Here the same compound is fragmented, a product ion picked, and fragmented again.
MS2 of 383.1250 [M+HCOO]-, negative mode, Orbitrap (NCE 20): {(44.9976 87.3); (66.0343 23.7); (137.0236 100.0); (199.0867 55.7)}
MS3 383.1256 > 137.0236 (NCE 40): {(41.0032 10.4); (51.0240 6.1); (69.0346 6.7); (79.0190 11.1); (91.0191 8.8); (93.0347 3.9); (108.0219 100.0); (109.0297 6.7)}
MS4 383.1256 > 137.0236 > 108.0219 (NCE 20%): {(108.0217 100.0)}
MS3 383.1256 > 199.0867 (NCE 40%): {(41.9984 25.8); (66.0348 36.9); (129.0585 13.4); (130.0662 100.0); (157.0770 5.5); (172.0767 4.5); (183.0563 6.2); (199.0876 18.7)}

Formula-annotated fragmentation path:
C20H19N2O6- -(C13H14N2O3)-> C7H5O3- -(CHO)-> C6H4O2-
C20H19N2O6- -(C8H8O5)-> C12H11N2O-
1. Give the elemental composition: C19H18N2O4
2. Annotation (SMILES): Cc1ccccc1NC(=O)NCC#CCOc1ccc2c(c1)OCO2
